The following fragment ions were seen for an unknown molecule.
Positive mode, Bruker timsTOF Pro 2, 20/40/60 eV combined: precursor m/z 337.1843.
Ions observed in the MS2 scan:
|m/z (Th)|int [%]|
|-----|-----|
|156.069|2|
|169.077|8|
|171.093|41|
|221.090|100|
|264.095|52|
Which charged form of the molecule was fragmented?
[M+H]+
The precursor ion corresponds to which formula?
C17H23F2N4O+
Formula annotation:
C17H22F2N4O
Deduced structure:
O=C(NC(Cc1nccn1C(F)F)c1ccccc1)N(C)C(C)C
